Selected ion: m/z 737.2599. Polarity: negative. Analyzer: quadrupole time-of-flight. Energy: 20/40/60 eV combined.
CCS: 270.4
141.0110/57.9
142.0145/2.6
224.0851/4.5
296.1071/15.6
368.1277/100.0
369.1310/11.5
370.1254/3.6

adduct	[2M-H]-
formula	C18H24ClNO5
rdbe	7
smiles	Cc1cc(Cl)ccc1OC(C)C(=O)N(CCC(=O)O)C1CCOCC1
